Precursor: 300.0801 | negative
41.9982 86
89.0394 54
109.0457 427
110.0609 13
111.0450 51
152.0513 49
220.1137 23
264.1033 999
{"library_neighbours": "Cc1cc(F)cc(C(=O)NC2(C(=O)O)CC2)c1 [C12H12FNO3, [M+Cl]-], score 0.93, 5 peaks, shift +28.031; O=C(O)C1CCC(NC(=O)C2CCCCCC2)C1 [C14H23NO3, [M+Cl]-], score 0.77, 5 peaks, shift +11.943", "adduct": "[M+Cl]-", "neutral_mass": "265.1114", "formula": "C14H16FNO3", "precursor_ion": "C14H16ClFNO3-", "fragments": "264.1033 C14H15FNO3-, 109.0457 C7H6F-, 41.9982 CNO-", "groups": "carboxylic acid, amide, benzene ring, aryl fluoride", "smiles": "Cc1ccc(F)cc1C(=O)NC1CCC(C(=O)O)C1", "instrument": "Orbitrap ID-X, MSn scans merged into one pseudo-MS2", "collision_energy": "merged NCE 15/20/40/60"}
